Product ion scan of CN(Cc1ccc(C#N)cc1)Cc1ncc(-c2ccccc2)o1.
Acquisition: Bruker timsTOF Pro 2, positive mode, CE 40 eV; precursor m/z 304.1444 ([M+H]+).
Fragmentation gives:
dominant: m/z 103.055; 116.051
intermediate: m/z 158.061; 159.093; 105.035
minor: m/z 77.040
CCS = 181.2
